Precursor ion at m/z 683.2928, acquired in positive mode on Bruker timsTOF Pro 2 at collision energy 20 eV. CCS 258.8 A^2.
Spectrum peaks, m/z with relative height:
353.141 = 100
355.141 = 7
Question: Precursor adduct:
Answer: [2M+Na]+
Question: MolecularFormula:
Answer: C17H22N4OS
Question: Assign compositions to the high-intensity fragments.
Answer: 353.141 C17H22N4NaOS+
